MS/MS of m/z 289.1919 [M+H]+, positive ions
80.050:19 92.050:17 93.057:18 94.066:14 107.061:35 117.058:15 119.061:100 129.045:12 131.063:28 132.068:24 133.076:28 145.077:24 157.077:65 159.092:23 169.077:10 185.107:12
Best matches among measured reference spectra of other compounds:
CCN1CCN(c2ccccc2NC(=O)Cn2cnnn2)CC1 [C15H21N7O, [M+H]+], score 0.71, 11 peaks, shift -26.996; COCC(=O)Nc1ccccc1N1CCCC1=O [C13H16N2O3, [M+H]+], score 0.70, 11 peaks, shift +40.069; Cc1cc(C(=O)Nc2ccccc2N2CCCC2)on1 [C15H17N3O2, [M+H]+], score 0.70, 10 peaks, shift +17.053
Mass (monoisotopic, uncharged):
288.1838
So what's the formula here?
C17H24N2O2
What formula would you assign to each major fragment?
157.077 C10H9N2+; 119.061 C7H7N2+; 107.061 C6H7N2+
Which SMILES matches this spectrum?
CC1CN(c2ccccc2NC(=O)C2CCC2)CC(C)O1
Which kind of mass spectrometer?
Bruker timsTOF Pro 2
CE:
60 eV
CCS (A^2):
169.8
